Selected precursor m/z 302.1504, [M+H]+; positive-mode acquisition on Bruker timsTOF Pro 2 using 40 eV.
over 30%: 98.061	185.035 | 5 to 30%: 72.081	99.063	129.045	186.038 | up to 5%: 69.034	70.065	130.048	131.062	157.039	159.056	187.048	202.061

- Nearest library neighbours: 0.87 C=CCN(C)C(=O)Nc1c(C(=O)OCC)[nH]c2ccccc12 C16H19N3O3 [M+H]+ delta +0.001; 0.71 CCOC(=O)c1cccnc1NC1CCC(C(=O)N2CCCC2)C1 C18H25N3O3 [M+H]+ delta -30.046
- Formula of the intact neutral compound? C16H19N3O3
- Report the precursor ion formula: C16H20N3O3+
- Give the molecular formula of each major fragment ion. 185.035 C10H5N2O2+; 129.045 C8H5N2+; 98.061 C5H8NO+
- Deduced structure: C(=O)(OCC)c1[nH]c2ccccc2c1NC(=O)N1CCCC1
